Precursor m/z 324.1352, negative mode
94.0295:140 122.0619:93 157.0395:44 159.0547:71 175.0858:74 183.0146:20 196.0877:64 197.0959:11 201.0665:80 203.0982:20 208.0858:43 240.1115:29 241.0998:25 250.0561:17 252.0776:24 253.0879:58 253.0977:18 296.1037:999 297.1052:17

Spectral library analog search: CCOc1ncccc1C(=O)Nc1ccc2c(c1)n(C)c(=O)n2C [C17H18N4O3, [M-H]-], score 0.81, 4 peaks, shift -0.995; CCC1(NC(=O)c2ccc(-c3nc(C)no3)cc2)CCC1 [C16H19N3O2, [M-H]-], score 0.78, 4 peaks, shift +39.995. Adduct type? [M-H]-. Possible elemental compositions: C18H19N3O3 (-0.5 ppm), C9H21FN7O3P (-0.8 ppm), C13H22F3N3OS (-3.4 ppm), C11H24FN5OS2 (+5.7 ppm); 38 CHNOPSFCl formulas within 10 ppm. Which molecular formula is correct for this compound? C18H19N3O3. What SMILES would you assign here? CC(=O)N1CCc2cc(NC(=O)c3coc(C4CCC4)n3)ccc21. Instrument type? Bruker timsTOF Pro 2. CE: 40 eV. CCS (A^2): 192.8.
